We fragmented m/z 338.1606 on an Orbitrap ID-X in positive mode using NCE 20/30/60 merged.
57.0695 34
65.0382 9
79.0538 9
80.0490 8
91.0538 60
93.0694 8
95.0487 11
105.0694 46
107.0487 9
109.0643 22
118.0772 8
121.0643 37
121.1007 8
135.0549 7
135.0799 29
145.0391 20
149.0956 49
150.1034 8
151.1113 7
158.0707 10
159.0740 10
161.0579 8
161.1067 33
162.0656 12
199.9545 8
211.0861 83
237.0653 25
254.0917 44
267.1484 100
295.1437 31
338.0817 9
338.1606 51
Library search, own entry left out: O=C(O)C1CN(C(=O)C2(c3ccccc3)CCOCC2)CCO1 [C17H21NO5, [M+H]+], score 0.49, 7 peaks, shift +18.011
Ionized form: [M+H]+
What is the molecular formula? C18H19N5O2
Interpreted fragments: 149.0956 C10H13O+; 135.0799 C9H11O+; 107.0487 C7H7O+; 105.0694 C8H9+; 95.0487 C6H7O+; 79.0538 C6H7+; 65.0382 C5H5+; 57.0695 C4H9+
What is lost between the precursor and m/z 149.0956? C8H7N5O
Marker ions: 57.0695 = butyl cation
Proposed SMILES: CC(C)(C)c1ccc(Oc2nnnn2-c2ccc(C(N)=O)cc2)cc1
Identify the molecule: 4-[5-(4-tert-butylphenoxy)-1H-tetraazol-1-yl]benzamide
